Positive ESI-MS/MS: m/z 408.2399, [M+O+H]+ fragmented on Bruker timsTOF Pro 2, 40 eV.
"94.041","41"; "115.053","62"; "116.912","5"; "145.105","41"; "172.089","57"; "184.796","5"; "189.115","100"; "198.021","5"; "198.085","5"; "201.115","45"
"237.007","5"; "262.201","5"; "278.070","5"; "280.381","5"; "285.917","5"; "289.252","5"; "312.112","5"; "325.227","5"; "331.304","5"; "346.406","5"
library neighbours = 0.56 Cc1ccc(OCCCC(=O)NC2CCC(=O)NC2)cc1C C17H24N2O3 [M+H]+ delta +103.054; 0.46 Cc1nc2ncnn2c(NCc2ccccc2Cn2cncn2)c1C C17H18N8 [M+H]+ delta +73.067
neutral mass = 391.2372
candidate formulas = C17H34ClF4N3 (-0.1 ppm), C23H29N5O (+1.3 ppm), C22H33NO5 (+4.7 ppm); 32 CHNOPSFCl formulas within 10 ppm
formula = C23H29N5O
smiles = Cc1ccccc1C1(C(=O)N2CC3(CN(C)CC3c3ccnc(N)n3)C2)CCC1
